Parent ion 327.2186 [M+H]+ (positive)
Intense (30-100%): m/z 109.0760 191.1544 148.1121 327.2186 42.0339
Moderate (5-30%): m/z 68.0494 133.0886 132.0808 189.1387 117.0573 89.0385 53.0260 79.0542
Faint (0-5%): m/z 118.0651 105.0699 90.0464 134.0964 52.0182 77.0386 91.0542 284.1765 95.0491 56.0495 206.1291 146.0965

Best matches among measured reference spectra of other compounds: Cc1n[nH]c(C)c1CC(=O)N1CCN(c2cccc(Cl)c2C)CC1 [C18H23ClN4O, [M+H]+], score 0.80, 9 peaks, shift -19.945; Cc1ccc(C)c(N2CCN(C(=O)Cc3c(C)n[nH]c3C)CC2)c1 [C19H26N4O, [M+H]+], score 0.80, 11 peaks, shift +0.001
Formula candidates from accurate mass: C16H27FN4O2 (-1.5 ppm), C19H26N4O (+2.0 ppm), C9H24F2N10O (+3.3 ppm), C19H34S2 (+3.5 ppm), C18H31ClN2O (-3.6 ppm); 11 CHNOPSFCl formulas within 5 ppm
Q: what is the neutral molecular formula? C19H26N4O
The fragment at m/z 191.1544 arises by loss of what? C7H8N2O
Annotated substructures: amide, aniline nitrogen, benzene ring, piperazine, pyrazole
Structure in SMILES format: C1CN(c2cccc(C)c2C)CCN1C(=O)Cc1c(C)n[nH]c1C
MS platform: Orbitrap ID-X, MSn scans merged into one pseudo-MS2
CE: NCE 20/30/40/45/60 merged
